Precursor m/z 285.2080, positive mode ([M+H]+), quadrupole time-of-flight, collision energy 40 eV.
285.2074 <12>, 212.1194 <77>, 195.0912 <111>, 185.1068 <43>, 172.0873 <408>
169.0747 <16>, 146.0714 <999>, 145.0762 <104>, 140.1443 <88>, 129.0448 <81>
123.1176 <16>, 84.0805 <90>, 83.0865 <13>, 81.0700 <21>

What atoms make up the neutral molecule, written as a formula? C17H24N4
Give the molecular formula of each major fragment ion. 212.1194 C13H14N3+, 195.0912 C13H11N2+, 172.0873 C10H10N3+, 146.0714 C8H8N3+, 140.1443 C9H18N+, 129.0448 C8H5N2+, 84.0805 C5H10N+
Diagnostic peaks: 84.0805 = tetrahydropyridinium (piperidine type)
Best-matching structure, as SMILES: CC1(C)CC(Nc2ncnc3ccccc23)CC(C)(C)N1
